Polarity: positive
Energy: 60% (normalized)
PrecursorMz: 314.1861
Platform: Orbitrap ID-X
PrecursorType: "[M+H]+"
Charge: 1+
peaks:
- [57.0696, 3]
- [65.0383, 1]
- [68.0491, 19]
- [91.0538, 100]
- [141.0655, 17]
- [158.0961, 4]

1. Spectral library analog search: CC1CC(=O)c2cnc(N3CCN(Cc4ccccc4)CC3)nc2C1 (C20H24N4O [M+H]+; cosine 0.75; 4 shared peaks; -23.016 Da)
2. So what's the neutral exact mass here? 313.1790
3. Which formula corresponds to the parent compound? C18H23N3O2
4. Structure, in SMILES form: CC(C)(C)OC(=O)N1CC2CC1C(C#N)N2Cc1ccccc1
